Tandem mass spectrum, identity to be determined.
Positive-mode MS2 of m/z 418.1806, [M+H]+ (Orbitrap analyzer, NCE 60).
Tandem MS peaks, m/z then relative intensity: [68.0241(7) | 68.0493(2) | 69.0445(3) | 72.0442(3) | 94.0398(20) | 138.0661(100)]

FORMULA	C19H21F2N7O2
SMILES	C1COCCN1c1nc(N2CCOCC2)nc(-n2c(C(F)F)nc3ccccc32)n1
